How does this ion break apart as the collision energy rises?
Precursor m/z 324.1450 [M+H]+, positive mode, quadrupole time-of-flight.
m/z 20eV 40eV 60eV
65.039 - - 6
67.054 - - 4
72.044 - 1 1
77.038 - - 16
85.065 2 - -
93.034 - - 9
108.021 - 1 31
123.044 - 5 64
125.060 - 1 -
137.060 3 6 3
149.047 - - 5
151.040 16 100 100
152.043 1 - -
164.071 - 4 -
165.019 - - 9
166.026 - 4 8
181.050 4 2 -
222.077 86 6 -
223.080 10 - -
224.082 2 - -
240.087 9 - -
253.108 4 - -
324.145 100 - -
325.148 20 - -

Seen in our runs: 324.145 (C16H22NO6+) tops the low-energy scan, 151.040 (C8H7O3+) tops the high-energy scan.
Formula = C16H21NO6
Name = (3-methyloxetan-3-yl)methyl 3-methoxy-4-[(methylcarbamoyl)methoxy]benzoate
Smiles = CNC(=O)COc1ccc(C(=O)OCC2(C)COC2)cc1OC
